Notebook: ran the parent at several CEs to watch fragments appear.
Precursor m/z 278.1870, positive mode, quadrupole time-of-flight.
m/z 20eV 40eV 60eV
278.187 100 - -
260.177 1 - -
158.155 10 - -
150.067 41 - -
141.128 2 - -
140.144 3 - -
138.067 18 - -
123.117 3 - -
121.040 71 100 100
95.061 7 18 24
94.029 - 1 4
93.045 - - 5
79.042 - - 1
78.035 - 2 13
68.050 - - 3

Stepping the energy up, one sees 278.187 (C15H24N3O2+) lose its lead to 121.040 (C6H5N2O+).
1. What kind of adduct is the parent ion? [M+H]+
2. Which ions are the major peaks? 150.067 C7H8N3O+; 138.067 C6H8N3O+; 121.040 C6H5N2O+; 95.061 C5H7N2+; 78.035 C5H4N+
3. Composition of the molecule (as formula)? C15H23N3O2
4. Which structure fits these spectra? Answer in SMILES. CC(C)(C)C1OCCC1CNC(=O)Nc1cccnc1
